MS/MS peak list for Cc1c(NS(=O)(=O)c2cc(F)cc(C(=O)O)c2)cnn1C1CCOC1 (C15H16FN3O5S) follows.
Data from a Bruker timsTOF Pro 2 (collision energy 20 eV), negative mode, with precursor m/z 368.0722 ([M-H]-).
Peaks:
158.992 <100> [C6H4FO2S-]  230.061 <13>  254.041 <11> [C10H9FN3O2S-]  324.083 <24> [C14H15FN3O3S-]  368.074 <80> [C15H15FN3O5S-]
